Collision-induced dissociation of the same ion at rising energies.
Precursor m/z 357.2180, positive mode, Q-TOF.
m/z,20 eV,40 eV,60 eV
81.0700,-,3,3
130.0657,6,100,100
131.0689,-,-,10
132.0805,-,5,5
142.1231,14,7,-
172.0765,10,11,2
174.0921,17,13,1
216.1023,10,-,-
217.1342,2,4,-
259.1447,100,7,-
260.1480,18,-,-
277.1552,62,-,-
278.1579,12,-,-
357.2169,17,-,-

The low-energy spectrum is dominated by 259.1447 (C15H19N2O2+), the high-energy spectrum by 130.0657 (C9H8N+).
What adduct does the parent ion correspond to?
[M+H]+
Which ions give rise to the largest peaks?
277.1552 C15H21N2O3+, 259.1447 C15H19N2O2+, 216.1023 C13H14NO2+, 174.0921 C11H12NO+, 172.0765 C11H10NO+, 142.1231 C8H16NO+, 130.0657 C9H8N+
Candidate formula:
C21H28N2O3
Structure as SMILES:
CC(=O)N1CC(CCC(=O)N2CCOCC23CCCC3)c2ccccc21
